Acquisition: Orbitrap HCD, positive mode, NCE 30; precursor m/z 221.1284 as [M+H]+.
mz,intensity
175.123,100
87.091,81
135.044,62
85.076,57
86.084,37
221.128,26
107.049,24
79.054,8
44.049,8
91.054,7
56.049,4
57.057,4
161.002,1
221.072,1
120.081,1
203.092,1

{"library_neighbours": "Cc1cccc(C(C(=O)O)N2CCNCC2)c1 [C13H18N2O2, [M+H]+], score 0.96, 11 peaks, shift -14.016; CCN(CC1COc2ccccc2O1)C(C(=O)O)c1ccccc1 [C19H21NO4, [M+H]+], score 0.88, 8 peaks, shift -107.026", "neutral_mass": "220.1212", "candidate_formulas": "C12H16N2O2 (-0.2 ppm), C7H17ClN6 (+3.6 ppm)", "formula": "C12H16N2O2", "fragments": "175.123 C11H15N2+, 135.044 C8H7O2+, 87.091 C4H11N2+, 86.084 C4H10N2+, 85.076 C4H9N2+", "neutral_losses": "CH2O2 (formic acid (or H2O + CO)) to 175.123", "smiles": "O=C(O)C(c1ccccc1)N1CCNCC1"}
